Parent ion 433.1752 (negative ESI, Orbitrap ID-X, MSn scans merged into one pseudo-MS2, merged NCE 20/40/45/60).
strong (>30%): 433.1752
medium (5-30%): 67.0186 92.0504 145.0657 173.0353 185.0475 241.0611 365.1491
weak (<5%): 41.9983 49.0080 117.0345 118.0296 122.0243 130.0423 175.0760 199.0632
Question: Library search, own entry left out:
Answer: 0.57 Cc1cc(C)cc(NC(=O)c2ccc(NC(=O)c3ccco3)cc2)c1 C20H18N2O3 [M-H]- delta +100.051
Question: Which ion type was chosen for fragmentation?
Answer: [M-H]-
Question: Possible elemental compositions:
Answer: C18H29ClF2N6S (-1.4 ppm), C18H31N2O8P (+1.6 ppm), C21H30F3O4P (-2.1 ppm), C11H29ClFN10O3P (-2.2 ppm), C25H26N2O5 (-3.9 ppm); 90 CHNOPSFCl formulas within 5 ppm
Question: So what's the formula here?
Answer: C25H26N2O5
Question: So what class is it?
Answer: Benzene and substituted derivatives / Anilides
Question: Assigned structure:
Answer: COc1ccc(C2(CNC(=O)c3ccc(NC(=O)c4ccco4)cc3)CCOCC2)cc1
Question: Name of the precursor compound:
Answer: JW 55
